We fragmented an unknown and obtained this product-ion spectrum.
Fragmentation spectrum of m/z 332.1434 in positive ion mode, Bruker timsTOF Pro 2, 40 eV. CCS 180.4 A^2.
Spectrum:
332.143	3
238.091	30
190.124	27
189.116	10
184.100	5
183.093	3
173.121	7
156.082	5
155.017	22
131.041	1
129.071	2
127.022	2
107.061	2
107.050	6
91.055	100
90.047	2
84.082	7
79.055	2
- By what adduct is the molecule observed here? [M+H]+
- what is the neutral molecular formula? C17H21N3O2S
- What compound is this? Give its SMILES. C1CCCN(S(=O)(=O)c2cccc(CNc3ccccn3)c2)C1
- Substance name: N-{[3-(piperidine-1-sulfonyl)phenyl]methyl}pyridin-2-amine
